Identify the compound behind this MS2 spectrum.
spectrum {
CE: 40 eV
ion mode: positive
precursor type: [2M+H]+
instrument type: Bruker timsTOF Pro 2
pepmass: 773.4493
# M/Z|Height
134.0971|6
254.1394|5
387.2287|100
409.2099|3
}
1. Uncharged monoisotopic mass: 386.2206
2. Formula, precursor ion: C44H61N4O8+
3. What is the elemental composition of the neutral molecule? C22H30N2O4
4. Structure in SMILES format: Cc1cccc(N2CC(C(=O)N3CC(C)OC4(CCOC4C)C3)CC2=O)c1C
5. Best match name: 4-{1,7-dimethyl-2,6-dioxa-9-azaspiro[4.5]decane-9-carbonyl}-1-(2,3-dimethylphenyl)pyrrolidin-2-one
